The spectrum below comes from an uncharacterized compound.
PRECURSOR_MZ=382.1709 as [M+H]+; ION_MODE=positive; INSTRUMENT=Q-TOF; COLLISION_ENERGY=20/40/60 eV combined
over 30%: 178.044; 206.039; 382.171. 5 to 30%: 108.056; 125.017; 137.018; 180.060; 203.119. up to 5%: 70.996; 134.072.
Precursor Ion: C20H24N5OS+
Formula: C20H23N5OS
Rdbe: 12
Smiles: Cc1nc(-c2cnn(C)c2)sc1C(=O)N1CC(CN)C(c2ccccc2)C1
